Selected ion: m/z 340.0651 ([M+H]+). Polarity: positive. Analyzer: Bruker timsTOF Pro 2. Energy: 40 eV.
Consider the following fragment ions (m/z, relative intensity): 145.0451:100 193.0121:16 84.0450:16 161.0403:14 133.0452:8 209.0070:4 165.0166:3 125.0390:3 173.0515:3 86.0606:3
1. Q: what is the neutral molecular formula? C15H14FNO5S
2. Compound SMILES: O=C(O)C1CN(S(=O)(=O)c2ccc3ccccc3c2F)CCO1
